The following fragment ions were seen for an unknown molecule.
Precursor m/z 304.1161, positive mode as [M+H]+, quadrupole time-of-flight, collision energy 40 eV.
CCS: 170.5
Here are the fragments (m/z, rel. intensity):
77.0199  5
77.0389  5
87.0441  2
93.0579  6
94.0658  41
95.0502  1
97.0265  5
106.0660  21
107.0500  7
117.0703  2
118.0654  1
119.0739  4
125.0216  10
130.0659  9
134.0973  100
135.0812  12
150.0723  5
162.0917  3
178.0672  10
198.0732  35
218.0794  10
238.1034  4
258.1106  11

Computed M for [M+H]+: 304.1161 - 1.0073 = 303.1088
Elemental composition C14H16F3NO3 (+2.0 ppm, RDBE 6), picked from 44 formulas within 10 ppm.
The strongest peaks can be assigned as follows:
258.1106 C13H15F3NO+, loss of formic acid (or H2O + CO) (CH2O2)
238.1034 C13H14F2NO+, loss of CH3FO2
218.0794 C10H11F3NO+, loss of C4H6O2
125.0216 C4H4F3O+, loss of C10H13NO2
97.0265 C3H4F3+, loss of C11H13NO3
77.0389 C6H5+, loss of C8H12F3NO3; phenyl
77.0199 C3H3F2+, loss of C11H14FNO3
Assign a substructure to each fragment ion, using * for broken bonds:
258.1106 *C(C)(C)c1ccc(NC(=O)CCC(F)(F)F)cc1
218.0794 *c1ccc(NC(=O)CCC(F)(F)F)cc1
125.0216 *C(=O)CCC(F)(F)F
97.0265 *CCC(F)(F)F
Note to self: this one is CC(C)(C(=O)O)c1ccc(NC(=O)CCC(F)(F)F)cc1, C14H16F3NO3.
